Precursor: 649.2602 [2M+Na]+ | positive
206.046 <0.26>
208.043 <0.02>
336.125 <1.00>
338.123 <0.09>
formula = C15H23NO4S
fragments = 336.125 C15H23NNaO4S+, 206.046 C5H13NNaO4S+
name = 2,3-dimethoxy-N-(1,2,3,4-tetrahydronaphthalen-1-yl)propane-1-sulfonamide
smiles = COCC(CS(=O)(=O)NC1CCCc2ccccc21)OC
instrument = Bruker timsTOF Pro 2
collision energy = 40 eV
ccs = 243.2
